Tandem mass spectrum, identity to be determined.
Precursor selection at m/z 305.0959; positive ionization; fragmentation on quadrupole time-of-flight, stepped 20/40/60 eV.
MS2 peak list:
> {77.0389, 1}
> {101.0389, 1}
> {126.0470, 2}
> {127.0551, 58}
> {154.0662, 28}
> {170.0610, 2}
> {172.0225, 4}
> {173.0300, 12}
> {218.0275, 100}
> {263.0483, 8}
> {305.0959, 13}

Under [M+H]+, neutral M equals 305.0959 - 1.0073 = 304.0886 Da.
Of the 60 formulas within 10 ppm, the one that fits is C15H16N2O3S (+1.5 ppm, RDBE 9).
Fragment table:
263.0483 C12H11N2O3S+, loss of propene (C3H6)
218.0275 C11H8NO2S+, loss of C4H9NO
173.0300 C10H7NS+, loss of C5H10NO3
172.0225 C10H6NS+, loss of C5H11NO3
154.0662 C11H8N+, loss of C4H9NO3S
127.0551 C10H7+, loss of C5H10N2O3S
Q: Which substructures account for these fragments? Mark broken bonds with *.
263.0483 *NC(=O)CN1c2cccc3cccc(c23)S1(=O)=O
218.0275 *CN1c2cccc3cccc(c23)S1(=O)=O
127.0551 *c1cccc2cccc(*)c12
Spectrum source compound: CC(C)NC(=O)CN1c2cccc3cccc(c23)S1(=O)=O, C15H16N2O3S.
